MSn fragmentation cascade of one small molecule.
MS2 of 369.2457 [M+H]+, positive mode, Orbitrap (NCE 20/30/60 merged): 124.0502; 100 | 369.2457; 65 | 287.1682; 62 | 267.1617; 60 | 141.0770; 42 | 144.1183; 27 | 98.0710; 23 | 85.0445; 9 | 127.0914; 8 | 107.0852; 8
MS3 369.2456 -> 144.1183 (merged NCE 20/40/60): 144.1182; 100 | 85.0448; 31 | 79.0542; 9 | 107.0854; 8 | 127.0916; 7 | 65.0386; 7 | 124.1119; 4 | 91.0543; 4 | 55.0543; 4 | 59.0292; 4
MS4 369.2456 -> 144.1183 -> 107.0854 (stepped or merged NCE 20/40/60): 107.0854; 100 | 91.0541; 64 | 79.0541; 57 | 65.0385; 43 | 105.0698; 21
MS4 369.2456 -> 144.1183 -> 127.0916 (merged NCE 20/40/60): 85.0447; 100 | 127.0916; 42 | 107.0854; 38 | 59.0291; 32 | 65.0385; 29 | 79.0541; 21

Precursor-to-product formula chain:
C19H31F2N4O+ -(C11H16FN3O)-> C8H15FN+ -(FH4N)-> C8H11+
C19H31F2N4O+ -(C11H16FN3O)-> C8H15FN+ -(H3N)-> C8H12F+
Formula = C19H30F2N4O
Smiles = Cc1cn(C2CCCCC2)nc1NC(=O)NC(C)C1CCC(F)(F)CC1
